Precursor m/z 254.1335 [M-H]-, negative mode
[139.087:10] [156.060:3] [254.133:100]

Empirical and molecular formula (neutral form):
C12H21N3OS
Q: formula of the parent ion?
C12H20N3OS-
SMILES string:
C1CCCC1(O)CNc1nc(C(C)(C)C)ns1
Instrument:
Orbitrap ID-X
CE:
20% (normalized)
